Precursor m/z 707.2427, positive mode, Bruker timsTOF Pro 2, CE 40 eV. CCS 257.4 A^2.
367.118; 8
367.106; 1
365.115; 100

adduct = [2M+Na]+
formula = C16H18N6OS
